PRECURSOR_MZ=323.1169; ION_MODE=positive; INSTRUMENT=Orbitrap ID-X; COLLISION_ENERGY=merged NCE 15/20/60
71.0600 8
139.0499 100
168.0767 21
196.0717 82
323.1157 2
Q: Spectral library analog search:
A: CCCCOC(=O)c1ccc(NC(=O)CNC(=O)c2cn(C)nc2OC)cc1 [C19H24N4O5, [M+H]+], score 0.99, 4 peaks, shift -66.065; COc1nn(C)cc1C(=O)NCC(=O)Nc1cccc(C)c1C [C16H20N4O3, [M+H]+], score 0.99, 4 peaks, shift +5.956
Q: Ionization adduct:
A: [M+H]+
Q: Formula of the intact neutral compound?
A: C14H18N4O3S
Q: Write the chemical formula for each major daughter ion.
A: 196.0717 C8H10N3O3+, 168.0767 C7H10N3O2+, 139.0499 C6H7N2O2+, 71.0600 C3H7N2+
Q: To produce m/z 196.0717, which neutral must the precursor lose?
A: C6H9NS
Q: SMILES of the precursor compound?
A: COc1nn(C)cc1C(=O)NCC(=O)NCCc1cccs1
